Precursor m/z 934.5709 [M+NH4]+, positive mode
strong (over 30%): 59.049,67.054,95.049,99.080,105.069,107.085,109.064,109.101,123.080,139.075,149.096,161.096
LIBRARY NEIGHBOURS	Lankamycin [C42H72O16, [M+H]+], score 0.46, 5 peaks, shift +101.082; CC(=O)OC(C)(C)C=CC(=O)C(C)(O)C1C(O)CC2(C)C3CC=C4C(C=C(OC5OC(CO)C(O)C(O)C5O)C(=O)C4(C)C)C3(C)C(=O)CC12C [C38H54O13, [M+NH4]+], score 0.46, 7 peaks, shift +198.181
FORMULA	C47H80O17
FRAGMENTS	109.101 C8H13+; 109.064 C7H9O+; 59.049 C3H7O+
NP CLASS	Polyketides > Polyethers > Polyether ionophores
GROUPS	carboxylic acid; alcohol; methoxy
SMILES	COC1CC(OC2CC(C3OC(C)(O)C(C)CC3C)OC2C2(C)CCC(C3(C)CCC4(CC(O)C(C)C(C(C)C5OC(O)(CC(=O)O)C(C)C(OC)C5OC)O4)O3)O2)OC(C)C1OC
NAME	Maduramicin
REPORTED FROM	Actinomadura yumaensis
INSTRUMENT	Orbitrap ID-X
COLLISION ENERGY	NCE 60
